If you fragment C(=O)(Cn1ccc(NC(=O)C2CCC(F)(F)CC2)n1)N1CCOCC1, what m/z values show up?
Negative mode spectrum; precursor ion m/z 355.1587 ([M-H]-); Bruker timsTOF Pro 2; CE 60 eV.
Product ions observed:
strong (>30%): 108.0209 [C4H2N3O-]
medium (5-30%): 94.0411 [C4H4N3-] 122.0355 [C5H4N3O-]
weak (<5%): 81.0348 [C5H5O-] 94.0301 [C5H4NO-] 96.0569 [C4H6N3-]
Collision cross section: 184.8
